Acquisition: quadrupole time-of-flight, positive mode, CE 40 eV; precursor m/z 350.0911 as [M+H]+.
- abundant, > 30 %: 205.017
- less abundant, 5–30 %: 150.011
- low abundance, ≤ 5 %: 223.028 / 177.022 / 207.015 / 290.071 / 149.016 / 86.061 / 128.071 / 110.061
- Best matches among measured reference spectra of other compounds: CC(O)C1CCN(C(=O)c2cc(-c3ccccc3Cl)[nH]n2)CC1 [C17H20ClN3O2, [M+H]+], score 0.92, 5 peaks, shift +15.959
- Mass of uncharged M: 349.0829
- Possible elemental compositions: C16H16ClN3O4 (+2.5 ppm), C10H17ClN7O3P (+5.5 ppm), C9H21ClN3O7P (+9.3 ppm); 100 CHNOPSFCl formulas within 10 ppm
- Which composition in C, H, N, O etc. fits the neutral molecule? C16H16ClN3O4
- The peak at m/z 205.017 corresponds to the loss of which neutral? C6H11NO3
- Does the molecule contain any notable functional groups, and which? carboxylic acid, amide, benzene ring, morpholine, pyrazole, aryl chloride
- Translate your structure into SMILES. O=C(O)CC1CN(C(=O)c2cc(-c3ccc(Cl)cc3)n[nH]2)CCO1
